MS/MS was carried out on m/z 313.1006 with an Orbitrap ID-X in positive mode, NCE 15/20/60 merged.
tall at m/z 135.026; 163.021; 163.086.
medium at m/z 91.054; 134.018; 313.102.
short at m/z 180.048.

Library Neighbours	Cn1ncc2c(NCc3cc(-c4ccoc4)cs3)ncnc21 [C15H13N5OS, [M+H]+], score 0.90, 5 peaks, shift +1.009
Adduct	[M+H]+
Formula	C17H16N2O2S
Smiles	Cc1ccccc1NC(=O)NCc1cc(-c2ccoc2)cs1
